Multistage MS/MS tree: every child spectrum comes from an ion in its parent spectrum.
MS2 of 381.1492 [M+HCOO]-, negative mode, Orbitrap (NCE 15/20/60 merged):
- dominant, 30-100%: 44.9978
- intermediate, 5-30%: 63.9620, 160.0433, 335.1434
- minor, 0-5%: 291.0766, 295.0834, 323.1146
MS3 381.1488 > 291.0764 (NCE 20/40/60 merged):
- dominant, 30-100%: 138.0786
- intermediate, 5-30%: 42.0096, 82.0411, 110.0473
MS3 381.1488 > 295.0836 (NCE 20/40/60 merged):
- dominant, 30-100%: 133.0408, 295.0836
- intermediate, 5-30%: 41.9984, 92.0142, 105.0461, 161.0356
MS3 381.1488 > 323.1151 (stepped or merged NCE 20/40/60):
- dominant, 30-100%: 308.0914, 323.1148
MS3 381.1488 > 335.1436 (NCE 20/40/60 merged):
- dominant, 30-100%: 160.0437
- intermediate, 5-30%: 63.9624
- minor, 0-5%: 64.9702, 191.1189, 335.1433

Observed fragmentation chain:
C18H25N2O5S- -(CH2O2)-> C17H23N2O3S-
Assigned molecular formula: C17H24N2O3S. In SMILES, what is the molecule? CC(C)c1ccccc1CNC(=O)N1CC2CCS(=O)(=O)C2C1.
